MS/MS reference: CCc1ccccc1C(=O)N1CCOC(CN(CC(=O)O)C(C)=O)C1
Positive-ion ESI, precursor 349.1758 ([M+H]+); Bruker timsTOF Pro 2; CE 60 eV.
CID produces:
strong (>30%): 79.054 103.054 105.070 133.066
medium (5-30%): 77.040 91.055 115.054
weak (<5%): 204.063
Ion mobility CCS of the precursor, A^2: 179.2
